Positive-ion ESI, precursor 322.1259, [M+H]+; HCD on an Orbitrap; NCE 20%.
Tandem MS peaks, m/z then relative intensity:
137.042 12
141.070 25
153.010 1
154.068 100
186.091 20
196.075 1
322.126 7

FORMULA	C20H19NOS
SMILES	C(=O)(Cc1cccc2ccccc12)NCC1(c2ccsc2)CC1
